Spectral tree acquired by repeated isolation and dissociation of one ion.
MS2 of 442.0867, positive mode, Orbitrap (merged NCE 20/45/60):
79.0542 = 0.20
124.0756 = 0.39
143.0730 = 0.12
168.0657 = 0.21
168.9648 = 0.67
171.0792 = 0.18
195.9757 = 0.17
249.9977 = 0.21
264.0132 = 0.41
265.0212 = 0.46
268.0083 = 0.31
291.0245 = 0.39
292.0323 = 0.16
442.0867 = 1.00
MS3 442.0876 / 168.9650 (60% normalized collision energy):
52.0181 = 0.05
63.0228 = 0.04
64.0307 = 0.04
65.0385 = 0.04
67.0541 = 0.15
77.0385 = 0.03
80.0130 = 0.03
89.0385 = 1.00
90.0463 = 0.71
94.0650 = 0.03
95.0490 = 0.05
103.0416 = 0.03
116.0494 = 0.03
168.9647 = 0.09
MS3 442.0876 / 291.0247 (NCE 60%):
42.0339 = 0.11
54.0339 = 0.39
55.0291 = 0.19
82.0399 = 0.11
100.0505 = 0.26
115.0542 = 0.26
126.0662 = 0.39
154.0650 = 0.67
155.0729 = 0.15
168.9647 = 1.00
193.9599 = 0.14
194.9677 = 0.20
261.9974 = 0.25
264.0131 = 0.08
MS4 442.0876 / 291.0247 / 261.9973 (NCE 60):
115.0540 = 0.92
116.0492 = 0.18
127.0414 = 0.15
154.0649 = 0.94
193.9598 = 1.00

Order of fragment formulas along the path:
C20H21BrN5O2+, minus C13H15N5O2 gives C7H6Br+
C20H21BrN5O2+, minus C8H9NO2 gives C12H12BrN4+, minus CH3N gives C11H9BrN3+
1. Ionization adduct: [M+H]+
2. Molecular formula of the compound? C20H20BrN5O2
3. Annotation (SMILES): O=C(c1noc2c1CCCC2)N1CCn2c(Cc3cccc(Br)c3)nnc2C1
